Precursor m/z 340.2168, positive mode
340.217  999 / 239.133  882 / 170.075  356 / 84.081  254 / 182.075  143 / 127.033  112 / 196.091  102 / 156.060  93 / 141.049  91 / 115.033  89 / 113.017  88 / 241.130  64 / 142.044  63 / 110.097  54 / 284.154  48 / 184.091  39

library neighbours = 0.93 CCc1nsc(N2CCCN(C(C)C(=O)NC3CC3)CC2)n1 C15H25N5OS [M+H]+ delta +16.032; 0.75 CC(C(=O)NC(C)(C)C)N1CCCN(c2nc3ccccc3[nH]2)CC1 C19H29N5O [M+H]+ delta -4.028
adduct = [M+H]+
formula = C16H29N5OS
precursor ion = C16H30N5OS+
groups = amide, tertiary amine
smiles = CC(C)(C)NC(=O)C(C)N1CCCN(c2nc(CC)ns2)CC1
instrument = Bruker timsTOF Pro 2
collision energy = 20/40/60 eV combined
ccs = 178.0
